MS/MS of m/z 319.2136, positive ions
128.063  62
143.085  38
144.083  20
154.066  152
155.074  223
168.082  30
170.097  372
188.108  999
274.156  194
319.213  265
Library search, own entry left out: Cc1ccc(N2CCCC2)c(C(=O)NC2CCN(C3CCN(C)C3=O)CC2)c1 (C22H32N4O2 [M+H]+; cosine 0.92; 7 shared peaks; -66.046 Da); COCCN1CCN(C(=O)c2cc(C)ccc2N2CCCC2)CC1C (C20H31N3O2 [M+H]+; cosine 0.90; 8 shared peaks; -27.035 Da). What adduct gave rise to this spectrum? [M+H]+. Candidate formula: C17H26N4O2. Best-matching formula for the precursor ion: C17H27N4O2+. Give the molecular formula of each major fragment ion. 274.156 C15H20N3O2+, 188.108 C12H14NO+, 170.097 C12H12N+, 155.074 C11H9N+, 154.066 C11H8N+. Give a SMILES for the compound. Cc1ccc(N2CCCC2)c(C(=O)NCCNC(=O)N(C)C)c1. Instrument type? Bruker timsTOF Pro 2. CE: 20/40/60 eV combined. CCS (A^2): 178.4.
